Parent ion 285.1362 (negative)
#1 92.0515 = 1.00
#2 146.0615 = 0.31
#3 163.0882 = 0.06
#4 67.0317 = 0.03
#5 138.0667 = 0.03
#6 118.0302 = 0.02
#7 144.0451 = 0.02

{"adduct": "[M-H]-", "formula": "C15H18N4O2", "rdbe": "9", "smiles": "CC(C(=O)NCCC(=O)Nc1ccccc1)n1cccn1", "name": "N-[2-(phenylcarbamoyl)ethyl]-2-(1H-pyrazol-1-yl)propanamide", "instrument": "Bruker timsTOF Pro 2", "collision_energy": "40 eV", "ccs": "168.7"}
